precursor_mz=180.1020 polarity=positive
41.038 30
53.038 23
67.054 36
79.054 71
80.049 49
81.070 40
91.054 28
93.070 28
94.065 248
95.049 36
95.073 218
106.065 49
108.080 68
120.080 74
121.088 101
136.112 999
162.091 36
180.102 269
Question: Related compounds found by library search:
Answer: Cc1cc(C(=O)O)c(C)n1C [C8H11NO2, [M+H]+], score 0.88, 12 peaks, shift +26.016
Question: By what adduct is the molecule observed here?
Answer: [M+H]+
Question: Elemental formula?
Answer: C10H13NO2
Question: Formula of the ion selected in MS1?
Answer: C10H14NO2+
Question: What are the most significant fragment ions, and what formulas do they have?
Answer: 136.112 C9H14N+; 121.088 C8H11N+; 120.080 C8H10N+; 95.073 C6H9N+; 94.065 C6H8N+
Question: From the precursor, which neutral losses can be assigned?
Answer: CO2 (carbon dioxide) to 136.112
Question: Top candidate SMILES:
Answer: C(=O)(O)c1cc(C)n(C2CC2)c1C
Question: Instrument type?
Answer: Orbitrap ID-X
Question: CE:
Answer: merged NCE 20/30/60
